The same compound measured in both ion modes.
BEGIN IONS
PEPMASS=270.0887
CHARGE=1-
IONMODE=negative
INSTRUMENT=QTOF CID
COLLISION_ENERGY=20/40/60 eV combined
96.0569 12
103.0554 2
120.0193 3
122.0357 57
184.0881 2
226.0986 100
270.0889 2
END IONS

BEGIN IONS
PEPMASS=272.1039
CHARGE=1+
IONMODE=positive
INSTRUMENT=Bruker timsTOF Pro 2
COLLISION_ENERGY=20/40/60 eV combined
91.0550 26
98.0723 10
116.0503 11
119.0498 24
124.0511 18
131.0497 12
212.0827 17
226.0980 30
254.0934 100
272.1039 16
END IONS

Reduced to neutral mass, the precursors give 271.0960 from 270.0887 as [M-H]-; 271.0966 from 272.1039 as [M+H]+.
formula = C14H13N3O3
fragments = from the [M+H]+ precursor, 254.0934 C14H12N3O2+, 226.0980 C13H12N3O+, 124.0511 C5H6N3O+, 119.0498 C8H7O+, 91.0550 C7H7+
smiles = Cc1cc(NC(=O)C2Cc3ccccc3C(=O)O2)[nH]n1
